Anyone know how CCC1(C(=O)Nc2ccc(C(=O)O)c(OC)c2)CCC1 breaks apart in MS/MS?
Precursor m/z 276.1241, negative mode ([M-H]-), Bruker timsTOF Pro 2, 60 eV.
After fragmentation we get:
msms = [(91.0192, 10), (107.0379, 61), (122.0608, 14), (130.0424, 3), (134.0248, 100), (146.0610, 2), (160.0413, 4), (173.0478, 8), (174.0562, 9), (178.0150, 4), (186.0562, 9), (188.0716, 14)]
